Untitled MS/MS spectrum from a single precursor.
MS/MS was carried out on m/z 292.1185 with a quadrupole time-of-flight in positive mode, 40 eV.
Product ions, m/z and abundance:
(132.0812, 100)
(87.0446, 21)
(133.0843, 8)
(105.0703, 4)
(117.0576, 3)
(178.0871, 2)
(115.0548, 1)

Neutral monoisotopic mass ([M+H]+): 292.1185 - 1.0073 = 291.1112 Da
We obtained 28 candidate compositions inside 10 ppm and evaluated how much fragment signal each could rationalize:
C15H17NO5 +1.9 ppm, 100%
C13H14FN5O2 -6.6 ppm, 100%
C8H14FN7O4 +7.2 ppm, 100%
C6H16F3N7OS +7.9 ppm, 100%
C14H18N3O2P -8.4 ppm, 100%
Candidate C15H17NO5 preferred (+1.9 ppm, RDBE 8); candidates such as C13H14FN5O2 achieve the same coverage only with more heteroatom kinds.
Fragment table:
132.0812 C9H10N+, loss of C6H8O5
117.0576 C8H7N+, loss of C7H11O5
105.0703 C8H9+, loss of C7H9NO5
87.0446 C4H7O2+, loss of C11H11NO3
Putative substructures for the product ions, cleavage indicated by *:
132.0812 *C1c2ccccc2CCN1*
105.0703 *CCc1ccccc1*
87.0446 *C1COCCO1
Annotated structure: 2-(1,4-dioxane-2-carbonyl)-1,2,3,4-tetrahydroisoquinoline-1-carboxylic acid (C15H17NO5), O=C(O)C1c2ccccc2CCN1C(=O)C1COCCO1
